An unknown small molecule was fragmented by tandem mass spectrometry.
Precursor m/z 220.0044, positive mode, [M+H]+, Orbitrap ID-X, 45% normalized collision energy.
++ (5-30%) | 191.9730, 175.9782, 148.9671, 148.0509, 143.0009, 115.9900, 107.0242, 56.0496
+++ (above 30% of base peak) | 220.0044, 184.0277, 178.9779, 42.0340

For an [M+H]+ ion, the uncharged species has mass 220.0044 - 1.0073 = 218.9971 Da.
Even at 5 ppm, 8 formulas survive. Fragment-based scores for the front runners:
C7H7Cl2N3O +2.3 ppm, 96%
C8H4F3NOS +2.5 ppm, 53%
C6H7ClN3O2P +3.1 ppm, 96%
C5H6ClN5OS -4.7 ppm, 38%
Rather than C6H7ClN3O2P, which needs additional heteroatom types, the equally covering C7H7Cl2N3O is selected (+2.3 ppm, RDBE 5).
Subformula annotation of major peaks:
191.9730 C5H4Cl2N3O+, loss of ethylene (C2H4)
184.0277 C7H7ClN3O+, loss of hydrogen chloride (ClH)
178.9779 C5H5Cl2N2O+, loss of C2H3N
175.9782 C5H4Cl2N3+, loss of C2H4O
148.9671 C4H3Cl2N2+, loss of C3H5NO
148.0509 C7H6N3O+, loss of Cl2H2
107.0242 C5H3N2O+, loss of C2H5Cl2N
56.0496 C3H6N+, loss of C4H2Cl2N2O
42.0340 C2H4N+, loss of C5H4Cl2N2O
Assigned: 5,8-DICHLORO-3,4-DIHYDRO-4-METHYL-2H-PYRIDAZINO[4,5-B][1,4]OXAZINE / C7H7Cl2N3O / O1CCN(C)c2c(Cl)nnc(Cl)c21
